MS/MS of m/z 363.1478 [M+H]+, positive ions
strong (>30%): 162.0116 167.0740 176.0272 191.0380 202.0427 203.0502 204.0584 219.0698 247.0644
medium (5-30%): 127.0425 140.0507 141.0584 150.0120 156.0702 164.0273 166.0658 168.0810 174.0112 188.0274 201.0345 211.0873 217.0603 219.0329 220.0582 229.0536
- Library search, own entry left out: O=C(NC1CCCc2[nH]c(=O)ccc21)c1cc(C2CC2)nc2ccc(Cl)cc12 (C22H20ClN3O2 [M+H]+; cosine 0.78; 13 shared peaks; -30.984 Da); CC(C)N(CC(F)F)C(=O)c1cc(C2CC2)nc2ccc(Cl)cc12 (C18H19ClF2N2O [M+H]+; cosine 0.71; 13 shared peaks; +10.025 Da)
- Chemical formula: C19H23ClN2O3
- Fragment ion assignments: 247.0644 C13H12ClN2O+; 204.0584 C12H11ClN+; 162.0116 C9H5ClN+
- Report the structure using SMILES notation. COCC(C)(CCO)NC(=O)c1cc(C2CC2)nc2ccc(Cl)cc12
- MS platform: Bruker timsTOF Pro 2
- Collision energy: 60 eV
- Collision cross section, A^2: 188.1
